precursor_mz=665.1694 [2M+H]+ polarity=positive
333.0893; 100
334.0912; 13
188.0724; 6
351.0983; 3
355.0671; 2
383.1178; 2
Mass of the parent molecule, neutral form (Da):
332.0806
What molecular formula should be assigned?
C14H15F3N2O2S
Formula, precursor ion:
C28H31F6N4O4S2+
Instrument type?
Bruker timsTOF Pro 2
Energy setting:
20 eV
CCS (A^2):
239.6
